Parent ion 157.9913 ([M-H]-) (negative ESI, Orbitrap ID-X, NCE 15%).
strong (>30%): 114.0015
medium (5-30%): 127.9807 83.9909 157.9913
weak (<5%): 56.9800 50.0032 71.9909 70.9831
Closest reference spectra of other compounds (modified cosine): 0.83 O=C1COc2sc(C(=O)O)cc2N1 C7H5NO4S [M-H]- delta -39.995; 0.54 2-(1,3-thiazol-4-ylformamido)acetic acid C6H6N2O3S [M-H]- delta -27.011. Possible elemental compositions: C3H7F2NS2 (-1.4 ppm), C5H5NO3S (-2.8 ppm). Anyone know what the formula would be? C5H5NO3S. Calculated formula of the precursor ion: C5H4NO3S-. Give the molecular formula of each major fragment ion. 127.9807 C4H2NO2S-, 114.0015 C4H4NOS-, 83.9909 C3H2NS-. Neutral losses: CH2O (formaldehyde) to 127.9807; CO2 (carbon dioxide) to 114.0015. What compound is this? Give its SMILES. O=C(O)c1csc(CO)n1.
